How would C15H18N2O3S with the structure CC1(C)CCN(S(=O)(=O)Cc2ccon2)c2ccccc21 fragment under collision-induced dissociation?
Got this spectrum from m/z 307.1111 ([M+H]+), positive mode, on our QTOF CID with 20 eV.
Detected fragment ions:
<m_z>161.1210 187.0876 243.1494 307.1109 146.0951 174.1273 160.1137 146.0997</m_z>
<intensity>1000 353 161 109 33 27 22 21</intensity>
<annotation>"C11H15N+" "" "" "C15H19N2O3S+" "C10H12N+" "" "C11H14N+" ""</annotation>
Ion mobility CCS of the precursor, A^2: 163.9
